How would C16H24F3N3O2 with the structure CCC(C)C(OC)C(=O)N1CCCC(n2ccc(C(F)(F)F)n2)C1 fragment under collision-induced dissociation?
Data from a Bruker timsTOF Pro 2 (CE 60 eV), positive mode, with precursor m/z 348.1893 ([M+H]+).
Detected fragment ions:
84.082 / 100 C5H10N+, 123.105 / 41 C8H13N+, 152.144 / 35 C10H18N+, 122.097 / 23, 101.097 / 20 C6H13O+, 69.071 / 20 C5H9+, 108.081 / 19, 96.081 / 18 C6H10N+, 149.033 / 15 C5H4F3N2+, 82.066 / 7 C5H8N+, 67.055 / 6 C5H7+, 97.065 / 5 C6H9O+
